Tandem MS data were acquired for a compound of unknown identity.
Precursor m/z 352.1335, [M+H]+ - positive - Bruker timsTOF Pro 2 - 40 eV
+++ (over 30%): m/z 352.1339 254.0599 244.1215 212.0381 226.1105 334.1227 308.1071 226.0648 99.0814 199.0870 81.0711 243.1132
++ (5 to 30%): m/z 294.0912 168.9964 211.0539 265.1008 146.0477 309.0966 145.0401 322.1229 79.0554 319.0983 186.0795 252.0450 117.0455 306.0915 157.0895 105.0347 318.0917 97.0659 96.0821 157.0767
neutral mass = 351.1253
precursor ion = C16H22N3O4S+
fragments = 334.1227 C16H20N3O3S+; 254.0599 C10H12N3O3S+; 244.1215 C14H16N2O2+
neutral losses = H2O (water) to 334.1227
formula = C16H21N3O4S
rdbe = 8
groups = sulfonamide, benzene ring
smiles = CN(C)S(=O)(=O)c1cccc(-c2nnc(C3(C)CCOCC3)o2)c1
